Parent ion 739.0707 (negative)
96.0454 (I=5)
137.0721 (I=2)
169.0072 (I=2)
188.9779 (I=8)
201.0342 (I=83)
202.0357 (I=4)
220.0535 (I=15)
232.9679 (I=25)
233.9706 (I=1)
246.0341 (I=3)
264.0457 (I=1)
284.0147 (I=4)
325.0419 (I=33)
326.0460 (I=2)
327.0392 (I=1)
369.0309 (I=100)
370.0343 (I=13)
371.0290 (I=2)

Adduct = [2M-H]-
Formula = C15H15ClN2O5S
Smiles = Cc1noc(C2CC2)c1NS(=O)(=O)c1cc(Cl)cc(C(=O)O)c1C
Name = 5-chloro-3-[(5-cyclopropyl-3-methyl-1,2-oxazol-4-yl)sulfamoyl]-2-methylbenzoic acid
Instrument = Bruker timsTOF Pro 2
Collision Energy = 40 eV
Ccs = 249.6
